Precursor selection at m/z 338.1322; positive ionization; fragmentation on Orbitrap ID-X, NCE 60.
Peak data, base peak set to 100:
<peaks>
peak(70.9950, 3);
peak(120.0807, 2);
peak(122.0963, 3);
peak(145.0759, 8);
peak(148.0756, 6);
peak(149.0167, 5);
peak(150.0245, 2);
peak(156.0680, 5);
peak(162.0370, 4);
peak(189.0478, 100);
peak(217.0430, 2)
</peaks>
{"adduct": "[M+H]+", "candidate_formulas": "C19H19N3OS (+0.1 ppm), C11H20F5N3OS (+0.6 ppm), C16H17F2N3O3 (+3.3 ppm), C14H19F4N3S (+4.0 ppm), C21H20ClNO (+4.7 ppm); 29 CHNOPSFCl formulas within 5 ppm", "formula": "C19H19N3OS", "rdbe": "12", "groups": "amide, aniline nitrogen, benzene ring, thiazole", "smiles": "Cc1cccc(NC(=O)Cc2csc(Nc3ccccc3)n2)c1C"}
